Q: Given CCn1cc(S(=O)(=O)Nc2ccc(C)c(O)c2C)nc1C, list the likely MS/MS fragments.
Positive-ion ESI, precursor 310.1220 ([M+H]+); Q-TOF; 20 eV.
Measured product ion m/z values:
111.093; 273 | 136.077; 84 | 137.084; 1000 | 157.044; 23 | 159.060; 30 | 173.038; 33 | 200.037; 26 | 310.122; 298
